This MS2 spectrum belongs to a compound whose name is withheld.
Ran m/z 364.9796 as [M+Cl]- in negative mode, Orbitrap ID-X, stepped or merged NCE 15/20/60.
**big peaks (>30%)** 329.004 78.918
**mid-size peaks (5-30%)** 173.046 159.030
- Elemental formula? C14H11BrN4O
- Output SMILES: Cc1cc2ncc(NC(=O)c3cccc(Br)c3)cn2n1
